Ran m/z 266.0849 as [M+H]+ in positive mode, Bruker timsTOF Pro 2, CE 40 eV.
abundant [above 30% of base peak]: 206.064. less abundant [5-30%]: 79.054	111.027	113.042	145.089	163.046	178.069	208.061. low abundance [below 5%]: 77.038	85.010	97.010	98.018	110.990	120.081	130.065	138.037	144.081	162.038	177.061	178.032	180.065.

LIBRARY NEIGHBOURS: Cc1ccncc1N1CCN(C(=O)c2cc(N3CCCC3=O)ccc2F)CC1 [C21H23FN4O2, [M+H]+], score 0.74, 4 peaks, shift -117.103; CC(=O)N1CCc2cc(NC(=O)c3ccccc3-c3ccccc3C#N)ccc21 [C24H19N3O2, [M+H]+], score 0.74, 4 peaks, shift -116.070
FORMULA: C13H15NO3S
FRAGMENTS: 206.064 C11H12NOS+, 178.069 C10H12NS+, 163.046 C9H9NS+
GROUPS: ester, methoxy, furan, thiazole
SMILES: c1(C(C)(C)C(=O)OC)nc(-c2ccco2)sc1C
